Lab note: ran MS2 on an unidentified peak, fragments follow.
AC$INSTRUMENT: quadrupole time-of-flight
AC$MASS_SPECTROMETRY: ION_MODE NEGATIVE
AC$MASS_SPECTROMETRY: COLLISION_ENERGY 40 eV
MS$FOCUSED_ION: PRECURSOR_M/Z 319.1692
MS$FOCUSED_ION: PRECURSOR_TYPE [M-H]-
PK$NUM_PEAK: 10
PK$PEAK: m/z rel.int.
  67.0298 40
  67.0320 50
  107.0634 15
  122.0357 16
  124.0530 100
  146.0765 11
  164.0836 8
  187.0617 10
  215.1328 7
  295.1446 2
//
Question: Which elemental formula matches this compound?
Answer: C15H21FN6O
Question: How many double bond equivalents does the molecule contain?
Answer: 8
Question: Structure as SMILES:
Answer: CN(CC1CC(F)CN1Cc1nccn1C)C(=O)c1cc[nH]n1
